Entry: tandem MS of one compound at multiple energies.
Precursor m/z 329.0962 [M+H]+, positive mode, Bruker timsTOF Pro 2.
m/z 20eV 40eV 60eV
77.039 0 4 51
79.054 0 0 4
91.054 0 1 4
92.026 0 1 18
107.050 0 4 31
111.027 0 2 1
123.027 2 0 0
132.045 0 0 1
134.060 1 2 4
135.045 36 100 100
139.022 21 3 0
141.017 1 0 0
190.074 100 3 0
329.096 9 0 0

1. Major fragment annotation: 190.074 C10H10N2O2+, 139.022 C7H7OS+, 107.050 C7H7O+, 92.026 C6H4O+, 77.039 C6H5+
2. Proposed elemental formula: C17H16N2O3S
3. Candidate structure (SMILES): COc1ccc(-c2nc(CS(=O)c3cccc(C)c3)no2)cc1
